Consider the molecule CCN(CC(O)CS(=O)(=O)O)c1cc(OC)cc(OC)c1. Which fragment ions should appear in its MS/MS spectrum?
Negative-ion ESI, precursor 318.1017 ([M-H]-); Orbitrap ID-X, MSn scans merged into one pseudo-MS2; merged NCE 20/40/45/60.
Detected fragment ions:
30-100%: [79.9570 94.9806 318.1002]
0-5%: [64.9699 93.9729 119.9883]
